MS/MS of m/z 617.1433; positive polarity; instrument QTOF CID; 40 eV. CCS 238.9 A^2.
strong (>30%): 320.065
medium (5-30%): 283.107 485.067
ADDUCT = [2M+Na]+
FORMULA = C14H16ClNO4
FRAGMENTS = 320.065 C14H16ClNNaO4+
RDBE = 7
